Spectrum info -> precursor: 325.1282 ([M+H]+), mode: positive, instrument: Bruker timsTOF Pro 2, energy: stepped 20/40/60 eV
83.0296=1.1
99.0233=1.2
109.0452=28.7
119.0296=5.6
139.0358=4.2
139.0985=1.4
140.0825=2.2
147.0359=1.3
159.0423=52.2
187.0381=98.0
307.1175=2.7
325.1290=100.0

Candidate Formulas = C16H20O7 (+0.1 ppm), C13H21FO8 (-3.5 ppm), C15H15F3N4O (+3.5 ppm), C16H24Cl2F2 (-4.3 ppm), C12H16N6O5 (+8.3 ppm); 52 CHNOPSFCl formulas within 10 ppm
Formula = C15H15F3N4O
Fragments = 187.0381 C9H6F3O+, 159.0423 C8H6F3+, 119.0296 C8H4F+
Smiles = c1(NC(=O)c2ccc(C)c(C(F)(F)F)c2)nnc(C2CC2)n1C
